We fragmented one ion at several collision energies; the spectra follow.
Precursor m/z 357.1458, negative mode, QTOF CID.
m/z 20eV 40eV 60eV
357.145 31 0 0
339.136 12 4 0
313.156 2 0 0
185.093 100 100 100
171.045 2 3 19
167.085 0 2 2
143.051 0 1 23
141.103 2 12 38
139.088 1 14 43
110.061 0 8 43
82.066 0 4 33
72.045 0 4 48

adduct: [M-H]-
formula: C19H22N2O5
smiles: CNC(=O)C1CCC(C(=O)O)N(C(=O)Cc2coc3ccc(C)cc23)C1
name: (2S,5S)-1-[2-(5-methyl-1-benzofuran-3-yl)acetyl]-5-(methylcarbamoyl)piperidine-2-carboxylic acid
